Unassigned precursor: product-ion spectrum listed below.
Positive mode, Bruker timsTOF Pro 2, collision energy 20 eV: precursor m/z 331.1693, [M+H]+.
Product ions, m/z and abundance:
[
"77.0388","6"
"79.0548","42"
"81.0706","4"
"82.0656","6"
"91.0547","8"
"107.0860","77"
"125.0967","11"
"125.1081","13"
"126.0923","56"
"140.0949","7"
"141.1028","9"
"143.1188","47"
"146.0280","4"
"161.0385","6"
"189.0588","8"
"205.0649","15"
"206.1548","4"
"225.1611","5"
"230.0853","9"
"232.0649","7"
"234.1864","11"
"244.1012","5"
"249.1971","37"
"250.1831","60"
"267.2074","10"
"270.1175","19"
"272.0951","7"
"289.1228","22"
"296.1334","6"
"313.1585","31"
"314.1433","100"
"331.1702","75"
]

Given [M+H]+, one obtains M = 331.1693 - 1.0073 = 330.1620 Da.
Note: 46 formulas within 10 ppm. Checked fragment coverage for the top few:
C13H20F2N6O2 +1.3 ppm, 78%
C15H26N2O4S +2.1 ppm, 100%
C16H19FN6O +4.8 ppm, 80%
C15H23FN2O5 +8.9 ppm, 81%
Anyone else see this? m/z 270.1175 fits C13H20NO3S+ from C15H26N2O4S but nothing from C15H23FN2O5.
Chosen: C15H26N2O4S. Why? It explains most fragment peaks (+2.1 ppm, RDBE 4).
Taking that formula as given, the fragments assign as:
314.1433 C15H24NO4S+, loss of ammonia (H3N)
313.1585 C15H25N2O3S+, loss of water (H2O)
289.1228 C12H21N2O4S+, loss of C3H6
143.1188 C7H15N2O+, loss of C8H12O3S
126.0923 C7H12NO+, loss of C8H15NO3S
107.0860 C8H11+, loss of C7H16N2O4S
79.0548 C6H7+, loss of C9H20N2O4S
Which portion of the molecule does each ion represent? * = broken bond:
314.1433 *C(=O)CC1CCN(S(=O)(=O)CC2CCC(C3CC3)O2)CC1
313.1585 *C(CCC(*)C1CC1)CS(=O)(=O)N1CCC(CC(N)=O)CC1
289.1228 *C1CCC(CS(=O)(=O)N2CCC(CC(N)=O)CC2)O1
143.1188 *N1CCC(CC(N)=O)CC1
This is 2-{1-[(5-cyclopropyloxolan-2-yl)methanesulfonyl]piperidin-4-yl}acetamide (C15H26N2O4S): NC(=O)CC1CCN(S(=O)(=O)CC2CCC(C3CC3)O2)CC1
